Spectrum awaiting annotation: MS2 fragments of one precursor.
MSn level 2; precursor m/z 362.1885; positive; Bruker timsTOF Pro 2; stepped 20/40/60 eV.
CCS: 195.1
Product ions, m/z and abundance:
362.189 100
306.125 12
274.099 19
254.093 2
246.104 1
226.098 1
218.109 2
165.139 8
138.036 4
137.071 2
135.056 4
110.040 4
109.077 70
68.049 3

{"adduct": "[M+H]+", "formula": "C19H24FN3O3", "name": "methyl 3-{2-[3,5-dimethyl-1-(2-methylpropyl)-1H-pyrazol-4-yl]acetamido}-4-fluorobenzoate", "smiles": "COC(=O)c1ccc(F)c(NC(=O)Cc2c(C)nn(CC(C)C)c2C)c1"}
